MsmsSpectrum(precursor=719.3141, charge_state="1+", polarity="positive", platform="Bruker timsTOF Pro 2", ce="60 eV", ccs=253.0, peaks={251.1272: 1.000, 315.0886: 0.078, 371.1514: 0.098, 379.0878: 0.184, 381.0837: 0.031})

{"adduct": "[2M+Na]+", "formula": "C17H24N4O2S", "groups": "sulfone, pyridine, piperidine, pyrazole", "smiles": "CC(C)(C)S(=O)(=O)c1ccc(N2CCC(n3cccn3)CC2)cn1"}
